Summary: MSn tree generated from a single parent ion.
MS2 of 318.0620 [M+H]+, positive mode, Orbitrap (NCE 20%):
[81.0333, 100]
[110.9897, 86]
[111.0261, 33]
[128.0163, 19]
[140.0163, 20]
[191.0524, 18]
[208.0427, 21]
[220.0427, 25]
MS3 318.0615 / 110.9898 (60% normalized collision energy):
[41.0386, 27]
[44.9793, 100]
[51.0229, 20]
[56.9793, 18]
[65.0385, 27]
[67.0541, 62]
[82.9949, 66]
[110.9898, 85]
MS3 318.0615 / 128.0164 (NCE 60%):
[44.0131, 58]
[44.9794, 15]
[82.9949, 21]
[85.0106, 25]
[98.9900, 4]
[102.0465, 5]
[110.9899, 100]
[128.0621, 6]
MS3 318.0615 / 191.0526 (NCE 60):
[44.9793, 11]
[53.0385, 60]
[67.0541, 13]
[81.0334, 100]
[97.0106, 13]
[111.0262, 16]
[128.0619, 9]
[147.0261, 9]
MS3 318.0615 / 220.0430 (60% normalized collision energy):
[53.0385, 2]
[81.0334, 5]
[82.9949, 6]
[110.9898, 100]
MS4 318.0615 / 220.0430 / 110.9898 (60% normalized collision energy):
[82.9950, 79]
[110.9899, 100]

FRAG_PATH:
C16H16NO2S2+, minus C11H13NOS gives C5H3OS+
C16H16NO2S2+, minus C11H10OS gives C5H6NOS+
C16H16NO2S2+, minus C5H5NOS gives C11H11OS+
C16H16NO2S2+, minus C5H6S gives C11H10NO2S+, minus C6H7NO gives C5H3OS+
1. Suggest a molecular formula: C16H15NO2S2
2. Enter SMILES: s1cccc1CCN(Cc1ccoc1)C(=O)c1cccs1
